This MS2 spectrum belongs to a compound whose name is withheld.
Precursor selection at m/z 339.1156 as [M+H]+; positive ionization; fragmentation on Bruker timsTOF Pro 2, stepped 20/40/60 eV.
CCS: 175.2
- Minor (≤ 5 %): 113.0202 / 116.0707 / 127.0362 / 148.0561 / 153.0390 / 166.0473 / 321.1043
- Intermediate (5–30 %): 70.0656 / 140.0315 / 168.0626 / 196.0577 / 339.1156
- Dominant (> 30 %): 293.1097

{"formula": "C16H16F2N2O4", "smiles": "O=C(O)C1CCCN1C(=O)C1CCN(c2ccc(F)c(F)c2)C1=O", "name": "1-[1-(3,4-difluorophenyl)-2-oxopyrrolidine-3-carbonyl]pyrrolidine-2-carboxylic acid"}
